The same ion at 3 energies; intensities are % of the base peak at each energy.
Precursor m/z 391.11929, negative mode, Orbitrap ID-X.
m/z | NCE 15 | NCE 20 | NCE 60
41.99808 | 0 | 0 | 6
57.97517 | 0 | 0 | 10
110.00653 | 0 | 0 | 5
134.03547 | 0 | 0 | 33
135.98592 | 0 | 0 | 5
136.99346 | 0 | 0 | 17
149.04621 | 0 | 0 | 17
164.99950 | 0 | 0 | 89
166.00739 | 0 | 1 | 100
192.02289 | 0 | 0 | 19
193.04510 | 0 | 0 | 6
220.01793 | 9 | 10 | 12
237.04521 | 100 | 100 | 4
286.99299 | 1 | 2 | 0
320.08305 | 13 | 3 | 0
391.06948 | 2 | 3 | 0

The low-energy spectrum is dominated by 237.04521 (C9H9N4O2S-), the high-energy spectrum by 166.00739 (C6H4N3OS-).
Precursor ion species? [M-H]-. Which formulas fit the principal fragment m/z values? 320.08305 C13H14N5O3S-; 237.04521 C9H9N4O2S-; 220.01793 C9H6N3O2S-; 192.02289 C8H6N3OS-; 166.00739 C6H4N3OS-; 134.03547 C6H4N3O-. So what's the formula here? C16H20N6O4S. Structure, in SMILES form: CC(Sc1nnc(-c2ccco2)n1CCC(N)=O)C(=O)NC(=O)NC1CC1.
